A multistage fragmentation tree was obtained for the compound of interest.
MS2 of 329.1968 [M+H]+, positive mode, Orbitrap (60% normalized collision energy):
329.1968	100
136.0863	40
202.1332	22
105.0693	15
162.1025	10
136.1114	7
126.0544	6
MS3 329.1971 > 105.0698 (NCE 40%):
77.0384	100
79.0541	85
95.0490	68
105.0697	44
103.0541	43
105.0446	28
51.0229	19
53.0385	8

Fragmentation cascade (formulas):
C18H25N4O2+ -(C10H16N4O2)-> C8H9+
Give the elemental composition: C18H24N4O2. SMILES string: CN1CC2(CC3CCC(C2)N3c2ccnc(C3CC3)n2)OCC1=O.
